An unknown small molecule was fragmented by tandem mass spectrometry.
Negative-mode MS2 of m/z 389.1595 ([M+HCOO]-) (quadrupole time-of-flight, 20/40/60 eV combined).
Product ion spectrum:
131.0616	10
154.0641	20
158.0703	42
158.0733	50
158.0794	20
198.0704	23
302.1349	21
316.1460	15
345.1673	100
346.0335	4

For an [M+HCOO]- ion, the uncharged species has mass 389.1595 - 44.9982 = 344.1613 Da.
Q: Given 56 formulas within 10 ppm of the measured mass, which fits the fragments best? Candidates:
C14H25N4O4P -0.1 ppm, 99%
C14H17FN10 -2.5 ppm, 99%
C16H20N6O3 +4.7 ppm, 99%
Fragment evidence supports C16H20N6O3 and C14H17FN10 equally; accepted formula C16H20N6O3 at +4.7 ppm with RDBE 10.
Key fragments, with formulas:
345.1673 C16H21N6O3-, loss of carbon dioxide (CO2)
158.0733 C9H8N3-, loss of C8H13N3O5
154.0641 C6H8N3O2-, loss of C11H13N3O3
131.0616 C8H7N2-, loss of C9H14N4O5
We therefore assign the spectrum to C#CCCC1(CCC(=O)N2CCCC(n3cc(C(=O)O)nn3)C2)N=N1, a compound of formula C16H20N6O3.
